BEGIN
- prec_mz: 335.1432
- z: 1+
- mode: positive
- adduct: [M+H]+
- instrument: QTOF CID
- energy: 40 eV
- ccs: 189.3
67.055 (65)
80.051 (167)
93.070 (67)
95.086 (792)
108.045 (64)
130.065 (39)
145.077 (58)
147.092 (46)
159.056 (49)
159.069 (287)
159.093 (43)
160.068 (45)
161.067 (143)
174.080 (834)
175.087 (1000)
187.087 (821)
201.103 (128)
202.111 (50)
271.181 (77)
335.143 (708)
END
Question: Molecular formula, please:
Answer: C17H22N2O3S
Question: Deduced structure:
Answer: CC(Nc1ccc2nc(C3CC3)oc2c1)C1CCS(=O)(=O)CC1
Question: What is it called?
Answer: 4-{1-[(2-cyclopropyl-1,3-benzoxazol-6-yl)amino]ethyl}-1lambda6-thiane-1,1-dione
